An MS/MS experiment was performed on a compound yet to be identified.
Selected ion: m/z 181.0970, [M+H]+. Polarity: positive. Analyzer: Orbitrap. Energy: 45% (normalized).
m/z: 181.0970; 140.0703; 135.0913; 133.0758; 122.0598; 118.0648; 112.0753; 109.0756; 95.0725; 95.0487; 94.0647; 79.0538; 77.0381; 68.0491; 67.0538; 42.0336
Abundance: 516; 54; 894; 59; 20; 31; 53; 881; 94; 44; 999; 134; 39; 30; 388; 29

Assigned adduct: [M+H]+. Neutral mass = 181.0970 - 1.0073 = 180.0897 Da.
Candidates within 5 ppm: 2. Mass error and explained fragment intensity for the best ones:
C9H12N2O2 -0.9 ppm, 100%
C4H13ClN6 +3.9 ppm, 1%
A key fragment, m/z 94.0647, matches C6H8N+ derived from C9H12N2O2 and has no counterpart in C4H13ClN6.
Fragment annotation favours C9H12N2O2, with a -0.9 ppm error and RDBE of 5.
Explained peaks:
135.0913 C8H11N2+, loss of formic acid (or H2O + CO) (CH2O2)
133.0758 C8H9N2+, loss of CH4O2
109.0756 C6H9N2+, loss of C3H4O2
94.0647 C6H8N+, loss of C3H5NO2
67.0538 C5H7+, loss of C4H6N2O2
Portions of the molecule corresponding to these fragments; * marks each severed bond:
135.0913 *C1CCc2nc(C)[nH]c2C1
133.0758 *C1CCc2nc(C)[nH]c2C1
With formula C9H12N2O2, the structure that explains the spectrum is Cc1nc2c([nH]1)CC(C(=O)O)CC2.
